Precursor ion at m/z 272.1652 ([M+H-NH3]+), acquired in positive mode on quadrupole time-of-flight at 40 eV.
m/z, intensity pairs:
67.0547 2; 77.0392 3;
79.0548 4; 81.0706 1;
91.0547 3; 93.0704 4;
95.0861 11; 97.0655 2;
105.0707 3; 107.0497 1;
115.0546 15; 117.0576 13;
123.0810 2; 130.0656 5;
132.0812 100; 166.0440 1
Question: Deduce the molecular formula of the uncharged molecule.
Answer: C17H24N2O2
Question: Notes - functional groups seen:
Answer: amide, primary amine, benzene ring
Question: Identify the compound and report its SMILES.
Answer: NC1c2ccccc2CC1NC(=O)CCC1CCOCC1
